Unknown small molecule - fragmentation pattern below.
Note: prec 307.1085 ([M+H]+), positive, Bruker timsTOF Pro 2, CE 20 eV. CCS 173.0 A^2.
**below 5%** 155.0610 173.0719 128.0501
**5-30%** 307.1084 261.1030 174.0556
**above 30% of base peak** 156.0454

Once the [M+H]+ adduct is accounted for, M = 307.1085 - 1.0073 = 306.1012 Da.
My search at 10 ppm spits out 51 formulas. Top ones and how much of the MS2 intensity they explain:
C15H15FN2O4 -1.2 ppm, 100%
C18H14N2O3 +2.6 ppm, 100%
C8H12F2N8O3 +3.9 ppm, 100%
Candidate C18H14N2O3 preferred (+2.6 ppm, RDBE 13); candidates such as C15H15FN2O4 achieve the same coverage only with more heteroatom kinds.
Breaking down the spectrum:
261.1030 C17H13N2O+, loss of formic acid (or H2O + CO) (CH2O2)
156.0454 C10H6NO+, loss of C8H9NO2
Here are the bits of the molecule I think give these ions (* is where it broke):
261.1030 *C(NC(=O)c1cccc2cccnc12)c1ccccc1
156.0454 *C(=O)c1cccc2cccnc12
Annotation: O=C(NC(C(=O)O)c1ccccc1)c1cccc2cccnc12, C18H14N2O3
